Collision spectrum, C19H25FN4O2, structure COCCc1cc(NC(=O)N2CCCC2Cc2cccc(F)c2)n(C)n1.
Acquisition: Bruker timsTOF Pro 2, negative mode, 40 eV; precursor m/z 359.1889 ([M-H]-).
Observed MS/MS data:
Abundant (>30%):
139.0752 154.0984 [C7H12N3O-]
Less abundant (5-30%):
152.0834 [C7H10N3O-]
CCS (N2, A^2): 205.2
